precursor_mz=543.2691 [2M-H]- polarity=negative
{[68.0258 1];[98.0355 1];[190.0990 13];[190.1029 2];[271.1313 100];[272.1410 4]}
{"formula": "C13H16N6O", "fragments": "271.1313 C13H15N6O-; 190.0990 C10H12N3O-", "smiles": "O=C(NCc1c[nH]nn1)c1cccnc1N1CCCC1", "instrument": "Bruker timsTOF Pro 2", "collision_energy": "stepped 20/40/60 eV", "ccs": "223.1"}
